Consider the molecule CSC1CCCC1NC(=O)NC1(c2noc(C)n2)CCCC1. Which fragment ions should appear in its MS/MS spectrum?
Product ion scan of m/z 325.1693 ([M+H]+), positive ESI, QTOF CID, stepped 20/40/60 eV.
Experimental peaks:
65.0388 ; intensité 4
67.0545 ; intensité 26
82.0654 ; intensité 5
84.0812 ; intensité 24
92.0500 ; intensité 3
109.0765 ; intensité 68
115.0580 ; intensité 31
132.0844 ; intensité 33
134.0797 ; intensité 2
151.0866 ; intensité 100
158.0641 ; intensité 6
168.1134 ; intensité 74
Collision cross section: 177.0
